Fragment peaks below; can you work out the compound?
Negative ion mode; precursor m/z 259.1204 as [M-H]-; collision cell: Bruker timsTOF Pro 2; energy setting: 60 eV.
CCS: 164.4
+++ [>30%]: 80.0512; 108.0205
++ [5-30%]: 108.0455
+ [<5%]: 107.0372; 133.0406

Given [M-H]-, one obtains M = 259.1204 + 1.0073 = 260.1277 Da.
Mass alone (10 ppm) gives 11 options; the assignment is C13H16N4O2, error +1.3 ppm, RDBE 8.
Interpretation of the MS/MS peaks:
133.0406 C7H5N2O-, loss of C6H10N2O
108.0455 C6H6NO-, loss of C7H9N3O
108.0205 C4H2N3O-, loss of C9H13NO
80.0512 C5H6N-, loss of C8H9N3O2
Substructures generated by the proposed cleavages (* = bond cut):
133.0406 *NC(=O)c1cc(*)nc(C)c1
108.0455 *c1cc(C)nc(O)c1
108.0205 *C(=O)Nc1ccnn1*
What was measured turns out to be CC(C)n1nccc1NC(=O)c1cc(C)nc(O)c1, i.e. C13H16N4O2.
